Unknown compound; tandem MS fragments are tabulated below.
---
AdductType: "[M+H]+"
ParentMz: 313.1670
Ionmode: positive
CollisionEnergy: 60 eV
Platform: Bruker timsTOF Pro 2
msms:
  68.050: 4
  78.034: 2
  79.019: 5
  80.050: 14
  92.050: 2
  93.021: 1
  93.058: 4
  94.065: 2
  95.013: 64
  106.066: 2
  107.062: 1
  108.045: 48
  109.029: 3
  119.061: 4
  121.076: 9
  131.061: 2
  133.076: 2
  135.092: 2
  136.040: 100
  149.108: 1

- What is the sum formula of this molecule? C17H20N4O2
- Groups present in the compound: amide, aniline nitrogen, pyridine, piperazine
- SMILES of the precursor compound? Cc1ccncc1N1CCN(C(=O)c2ccc(=O)n(C)c2)CC1
